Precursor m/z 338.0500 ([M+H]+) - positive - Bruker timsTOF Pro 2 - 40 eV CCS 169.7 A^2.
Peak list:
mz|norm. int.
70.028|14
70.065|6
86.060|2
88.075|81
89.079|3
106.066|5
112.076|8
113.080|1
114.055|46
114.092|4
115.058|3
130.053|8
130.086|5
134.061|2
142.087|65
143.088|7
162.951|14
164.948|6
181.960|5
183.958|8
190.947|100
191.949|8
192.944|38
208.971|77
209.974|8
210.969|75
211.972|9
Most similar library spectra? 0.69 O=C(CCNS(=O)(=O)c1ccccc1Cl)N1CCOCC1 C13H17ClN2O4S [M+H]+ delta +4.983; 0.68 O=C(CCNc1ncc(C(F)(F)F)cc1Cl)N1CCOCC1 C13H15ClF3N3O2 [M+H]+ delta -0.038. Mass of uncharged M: 337.0426. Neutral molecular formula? C14H16BrN3O2. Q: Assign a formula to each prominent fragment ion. 208.971 C8H6BrN2+; 142.087 C7H12NO2+; 88.075 C4H10NO+. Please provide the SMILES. N#Cc1cc(Br)ccc1NCCC(=O)N1CCOCC1.
